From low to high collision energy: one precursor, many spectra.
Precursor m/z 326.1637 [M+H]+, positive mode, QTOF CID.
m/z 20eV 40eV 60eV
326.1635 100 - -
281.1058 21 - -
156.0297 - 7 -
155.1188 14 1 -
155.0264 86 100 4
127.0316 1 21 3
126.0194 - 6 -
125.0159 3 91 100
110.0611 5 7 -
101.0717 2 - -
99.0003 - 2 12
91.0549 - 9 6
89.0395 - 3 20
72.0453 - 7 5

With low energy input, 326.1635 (C16H25ClN3O2+) is the prominent product ion; with high energy input, 125.0159 (C7H6Cl+) is.
{"fragments": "281.1058 C14H18ClN2O2+; 155.1188 C8H15N2O+; 155.0264 C8H8ClO+; 127.0316 C7H8Cl+; 125.0159 C7H6Cl+; 99.0003 C5H4Cl+; 89.0395 C7H5+", "formula": "C16H24ClN3O2", "smiles": "COc1cccc(Cl)c1CNC1CCN(C(=O)N(C)C)CC1", "name": "4-{[(2-chloro-6-methoxyphenyl)methyl]amino}-N,N-dimethylpiperidine-1-carboxamide"}
